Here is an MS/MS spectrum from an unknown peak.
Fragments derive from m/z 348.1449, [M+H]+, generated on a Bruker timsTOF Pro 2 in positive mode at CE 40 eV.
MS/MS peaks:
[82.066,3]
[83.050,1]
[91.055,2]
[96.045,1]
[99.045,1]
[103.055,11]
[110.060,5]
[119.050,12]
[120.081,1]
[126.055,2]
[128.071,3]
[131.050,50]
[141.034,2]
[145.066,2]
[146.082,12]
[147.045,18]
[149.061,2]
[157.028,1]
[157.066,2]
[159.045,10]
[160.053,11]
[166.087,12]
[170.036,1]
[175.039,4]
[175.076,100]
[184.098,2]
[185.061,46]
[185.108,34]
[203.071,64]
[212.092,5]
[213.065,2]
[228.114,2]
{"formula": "C18H21NO6", "smiles": "O=C(C1CC1c1ccc2c(c1)OCCO2)N1CCC(O)(C(=O)O)CC1", "name": "1-[2-(2,3-dihydro-1,4-benzodioxin-6-yl)cyclopropanecarbonyl]-4-hydroxypiperidine-4-carboxylic acid"}
